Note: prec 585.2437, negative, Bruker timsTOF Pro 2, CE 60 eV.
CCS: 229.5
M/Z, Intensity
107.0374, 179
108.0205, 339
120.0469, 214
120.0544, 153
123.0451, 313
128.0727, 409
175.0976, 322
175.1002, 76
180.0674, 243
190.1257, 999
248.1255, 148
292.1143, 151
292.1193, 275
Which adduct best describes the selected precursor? [2M-H]-. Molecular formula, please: C15H19NO5. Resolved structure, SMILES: COc1ccc(OCC(=O)N2CCCC(C(=O)O)C2)cc1.
